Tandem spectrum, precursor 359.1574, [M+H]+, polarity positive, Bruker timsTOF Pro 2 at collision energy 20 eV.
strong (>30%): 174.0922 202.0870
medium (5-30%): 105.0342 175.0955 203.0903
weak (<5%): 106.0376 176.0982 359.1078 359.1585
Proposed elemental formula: C20H20F2N2O2. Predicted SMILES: O=C(NCCc1c(F)cccc1F)C1CCCN1C(=O)c1ccccc1.
